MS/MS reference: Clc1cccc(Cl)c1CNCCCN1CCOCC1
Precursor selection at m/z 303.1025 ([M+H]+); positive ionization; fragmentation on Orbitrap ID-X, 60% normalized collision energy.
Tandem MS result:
S (over 30%)	100.0755 / 128.1068 / 158.9762
M (5 to 30%)	216.0342
W (up to 5%)	56.0494 / 70.0649 / 188.0028
